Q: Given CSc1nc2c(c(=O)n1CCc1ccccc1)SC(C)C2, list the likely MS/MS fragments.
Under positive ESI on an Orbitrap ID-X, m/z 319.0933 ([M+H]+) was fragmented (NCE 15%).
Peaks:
<pre>
105.070 (440) [C8H9+]
180.984 (32)
215.031 (45) [C8H11N2OS2+]
240.988 (72)
319.093 (999) [C16H19N2OS2+]
</pre>
